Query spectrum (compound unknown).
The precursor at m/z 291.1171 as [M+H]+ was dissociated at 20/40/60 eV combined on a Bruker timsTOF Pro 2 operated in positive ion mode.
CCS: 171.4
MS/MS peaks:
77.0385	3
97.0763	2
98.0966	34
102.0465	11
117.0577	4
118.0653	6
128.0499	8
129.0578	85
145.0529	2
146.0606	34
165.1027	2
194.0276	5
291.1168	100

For [M+H]+ the neutral molecule weighs 291.1171 - 1.0073 = 290.1098.
Tolerance 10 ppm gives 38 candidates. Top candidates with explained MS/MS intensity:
C10H13F3N6O -1.6 ppm, 93%
C13H12F2N6 +2.3 ppm, 81%
C15H18N2O2S +3.2 ppm, 100%
C8H18F3N4O2P -7.3 ppm, 93%
C10H16F2N6S -9.3 ppm, 74%
Fragments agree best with C15H18N2O2S, which has 8 rings plus double bonds and a +3.2 ppm error.
So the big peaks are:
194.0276 C9H8NO2S+, loss of C6H11N
129.0578 C9H7N+, loss of C6H12NO2S
128.0499 C9H6N+, loss of C6H13NO2S
98.0966 C6H12N+, loss of C9H7NO2S
77.0385 C6H5+, loss of C9H14N2O2S; phenyl
Substructures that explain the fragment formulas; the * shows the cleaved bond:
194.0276 *S(=O)(=O)c1ccc2ncccc2c1
129.0578 *c1ccc2ncccc2c1
128.0499 *c1ccc2ncccc2c1
98.0966 *N1CCCC(C)C1
Confirmed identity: 6-[(3-methylpiperidin-1-yl)sulfonyl]quinoline, C15H18N2O2S, CC1CCCN(S(=O)(=O)c2ccc3ncccc3c2)C1
